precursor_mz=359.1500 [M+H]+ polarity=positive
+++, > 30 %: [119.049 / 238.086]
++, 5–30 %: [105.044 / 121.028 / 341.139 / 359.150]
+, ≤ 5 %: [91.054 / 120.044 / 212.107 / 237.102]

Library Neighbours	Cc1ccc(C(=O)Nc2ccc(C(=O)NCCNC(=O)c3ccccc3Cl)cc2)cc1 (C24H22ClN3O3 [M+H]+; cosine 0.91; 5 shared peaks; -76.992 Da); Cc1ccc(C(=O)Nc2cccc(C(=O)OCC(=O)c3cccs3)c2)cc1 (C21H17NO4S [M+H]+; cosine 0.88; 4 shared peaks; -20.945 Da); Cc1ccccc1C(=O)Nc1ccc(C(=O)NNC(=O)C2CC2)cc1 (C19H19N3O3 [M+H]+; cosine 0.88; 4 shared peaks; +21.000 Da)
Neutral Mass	358.1430
Formula	C21H18N4O2
Fragments	238.086 C15H12NO2+, 119.049 C8H7O+, 105.044 C6H5N2+
Smiles	Cc1cccc(C(=O)Nc2ccc(C(=O)NN=Cc3cccnc3)cc2)c1
Name	3-methyl-N-(4-{[2-(3-pyridinylmethylene)hydrazino]carbonyl}phenyl)benzamide
Instrument	Orbitrap ID-X
Collision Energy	NCE 30%
